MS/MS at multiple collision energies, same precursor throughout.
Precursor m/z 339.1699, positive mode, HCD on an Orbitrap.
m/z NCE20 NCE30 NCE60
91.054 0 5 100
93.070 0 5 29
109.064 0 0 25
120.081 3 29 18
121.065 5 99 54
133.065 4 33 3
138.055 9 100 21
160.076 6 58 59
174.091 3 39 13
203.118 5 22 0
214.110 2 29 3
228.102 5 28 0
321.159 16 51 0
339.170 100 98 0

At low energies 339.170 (C20H23N2O3+) dominates the spectrum; 91.054 (C7H7+) does so at high energies.
Name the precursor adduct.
[M+H]+
Which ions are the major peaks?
321.159 C20H21N2O2+; 228.102 C14H14NO2+; 214.110 C13H14N2O+; 203.118 C12H15N2O+; 174.091 C11H12NO+; 160.076 C10H10NO+; 138.055 C7H8NO2+; 133.065 C9H9O+
From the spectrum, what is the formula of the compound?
C20H22N2O3
Resolved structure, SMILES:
c1ccc(N2CC(CNC(=O)COc3ccccc3C)CC2=O)cc1
